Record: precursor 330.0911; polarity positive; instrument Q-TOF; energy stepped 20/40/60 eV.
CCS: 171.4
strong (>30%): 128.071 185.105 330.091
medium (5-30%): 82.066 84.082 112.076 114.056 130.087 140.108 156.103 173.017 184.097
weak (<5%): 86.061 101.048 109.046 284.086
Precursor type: [M+H]+
Neutral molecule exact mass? 329.0830
List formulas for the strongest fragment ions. 185.105 C9H15NO3+; 156.103 C8H14NO2+; 140.108 C8H14NO+; 128.071 C6H10NO2+; 82.066 C5H8N+
Which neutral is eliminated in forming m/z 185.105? C6H3ClFO
Notable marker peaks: 109.046 = fluorobenzyl, 84.082 = tetrahydropyridinium (piperidine type)
Candidate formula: C15H17ClFNO4
Putative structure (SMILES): C(=O)(O)C1CCN(C(=O)C(C)Oc2ccc(F)cc2Cl)CC1
Assigned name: 1-[2-(2-chloro-4-fluorophenoxy)propanoyl]piperidine-4-carboxylic acid
